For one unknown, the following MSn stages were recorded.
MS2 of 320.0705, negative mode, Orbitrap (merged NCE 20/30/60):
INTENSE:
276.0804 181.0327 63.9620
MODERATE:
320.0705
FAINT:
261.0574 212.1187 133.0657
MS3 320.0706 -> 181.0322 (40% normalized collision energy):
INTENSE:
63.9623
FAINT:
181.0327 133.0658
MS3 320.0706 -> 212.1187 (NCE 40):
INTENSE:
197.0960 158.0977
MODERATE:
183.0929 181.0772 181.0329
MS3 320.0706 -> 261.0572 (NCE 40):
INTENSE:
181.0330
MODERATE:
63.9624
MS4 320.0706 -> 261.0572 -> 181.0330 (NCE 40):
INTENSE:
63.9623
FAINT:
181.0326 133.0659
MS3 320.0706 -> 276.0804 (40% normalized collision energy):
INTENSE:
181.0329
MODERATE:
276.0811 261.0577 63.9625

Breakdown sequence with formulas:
C14H14N3O4S- -(C5H5N3O2)-> C9H9O2S-
C14H14N3O4S- -(C2H3O2)-> C12H11N3O2S- -(C3H2N3)-> C9H9O2S-
C14H14N3O4S- -(CO2)-> C13H14N3O2S-
How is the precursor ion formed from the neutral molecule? [M-H]-. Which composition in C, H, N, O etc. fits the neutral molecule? C14H15N3O4S. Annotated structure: c1nn(C)c(C(=O)O)c1NS(=O)(=O)c1ccc2c(c1)CCC2.
